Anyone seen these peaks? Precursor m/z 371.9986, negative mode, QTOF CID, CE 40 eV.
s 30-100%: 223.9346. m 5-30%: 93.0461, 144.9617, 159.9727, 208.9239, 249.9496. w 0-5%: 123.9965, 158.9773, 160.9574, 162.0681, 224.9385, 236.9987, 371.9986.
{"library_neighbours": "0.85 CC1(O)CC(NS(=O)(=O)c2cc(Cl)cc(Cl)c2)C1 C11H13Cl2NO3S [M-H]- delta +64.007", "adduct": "[M-H]-", "neutral_mass": "373.0055", "candidate_formulas": "C8H12Cl2F3N3O6 (+0.9 ppm), C14H13Cl2N3O3S (+1.1 ppm), C19H8N3O2PS (-4.3 ppm), C13H10ClFN3O5P (+7.5 ppm); 164 CHNOPSFCl formulas within 10 ppm", "formula": "C14H13Cl2N3O3S", "fragments": "249.9496 C8H6Cl2NO2S-, 223.9346 C6H4Cl2NO2S-, 208.9239 C6H3Cl2O2S-, 144.9617 C6H3Cl2-, 93.0461 C5H5N2-", "smiles": "CC(NS(=O)(=O)c1ccc(Cl)c(Cl)c1)C(=O)Nc1cccnc1", "name": "2-(3,4-dichlorobenzenesulfonamido)-N-(pyridin-3-yl)propanamide"}
